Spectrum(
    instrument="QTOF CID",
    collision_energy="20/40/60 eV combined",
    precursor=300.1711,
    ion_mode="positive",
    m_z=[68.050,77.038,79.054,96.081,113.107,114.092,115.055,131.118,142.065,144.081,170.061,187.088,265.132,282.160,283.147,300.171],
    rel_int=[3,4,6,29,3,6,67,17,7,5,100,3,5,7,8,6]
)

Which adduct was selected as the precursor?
[M+H]+
Q: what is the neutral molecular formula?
C17H21N3O2
Substructure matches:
amide; alcohol; primary amine; benzene ring
Suggested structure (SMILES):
NC1CC(O)C(CNC(=O)c2ccc(-c3ccccc3)[nH]2)C1
What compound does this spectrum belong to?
rac-N-{[(1R,2R,4S)-4-amino-2-hydroxycyclopentyl]methyl}-5-phenyl-1H-pyrrole-2-carboxamide
